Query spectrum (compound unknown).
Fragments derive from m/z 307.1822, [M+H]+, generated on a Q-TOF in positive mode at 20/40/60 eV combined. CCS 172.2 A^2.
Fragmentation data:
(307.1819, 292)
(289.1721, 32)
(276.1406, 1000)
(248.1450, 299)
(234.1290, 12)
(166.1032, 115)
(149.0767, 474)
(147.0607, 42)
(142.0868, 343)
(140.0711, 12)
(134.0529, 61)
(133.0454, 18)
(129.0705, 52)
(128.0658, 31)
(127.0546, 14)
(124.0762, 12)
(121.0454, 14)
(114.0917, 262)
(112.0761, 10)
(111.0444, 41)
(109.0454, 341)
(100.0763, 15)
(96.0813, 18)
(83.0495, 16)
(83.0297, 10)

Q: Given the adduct [M+H]+, what is the neutral mass? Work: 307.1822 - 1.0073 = 306.1749 Da.
Candidates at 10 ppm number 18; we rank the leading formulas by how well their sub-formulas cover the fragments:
C17H23FN2O2 +1.9 ppm, 99%
C14H24F2N2O3 -1.9 ppm, 55%
C10H23FN8S -0.4 ppm, 47%
C7H21F3N8O2 +3.2 ppm, 47%
The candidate C17H23FN2O2 wins on explained fragment intensity; error +1.9 ppm, RDBE 7.
Going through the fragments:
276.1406 C16H19FNO2+, loss of methylamine (CH5N)
248.1450 C15H19FNO+, loss of C2H5NO
149.0767 C10H10F+, loss of C7H14N2O2
142.0868 C7H12NO2+, loss of C10H12FN
109.0454 C7H6F+, loss of C10H18N2O2; fluorobenzyl
Pretty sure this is CNC(=O)CCCCC(=O)N1CCCC1c1cccc(F)c1 - formula checks out as C17H23FN2O2.
